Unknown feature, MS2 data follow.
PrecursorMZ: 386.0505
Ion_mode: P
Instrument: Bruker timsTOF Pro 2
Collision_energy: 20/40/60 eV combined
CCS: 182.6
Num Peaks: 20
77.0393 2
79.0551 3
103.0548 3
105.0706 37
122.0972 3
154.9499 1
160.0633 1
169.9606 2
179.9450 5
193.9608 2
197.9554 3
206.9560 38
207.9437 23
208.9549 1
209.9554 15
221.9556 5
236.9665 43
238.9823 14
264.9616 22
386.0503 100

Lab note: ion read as [M+H]+, so M = 386.0505 - 1.0073 = 385.0432 Da.
The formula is C18H16BrN3O2 (+1.6 ppm, RDBE 12).
Can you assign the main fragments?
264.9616 C10H6BrN2O2+, loss of C8H11N
238.9823 C9H8BrN2O+, loss of C9H9NO
236.9665 C9H6BrN2O+, loss of C9H11NO
221.9556 C9H5BrNO+, loss of C9H12N2O
206.9560 C8H4BrN2+, loss of C10H13NO2
122.0972 C8H12N+, loss of C10H5BrN2O2
105.0706 C8H9+, loss of C10H8BrN3O2
103.0548 C8H7+, loss of C10H10BrN3O2
Annotated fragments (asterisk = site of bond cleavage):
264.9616 *C(=O)Cc1nc2ccc(Br)cc2c(=O)[nH]1
238.9823 *Cc1nc2ccc(Br)cc2c(=O)[nH]1
236.9665 *Cc1nc2ccc(Br)cc2c(=O)[nH]1
122.0972 *NCCc1ccccc1
Assigned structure c1(=O)[nH]c(CC(=O)NCCc2ccccc2)nc2ccc(Br)cc12; molecular formula C18H16BrN3O2.
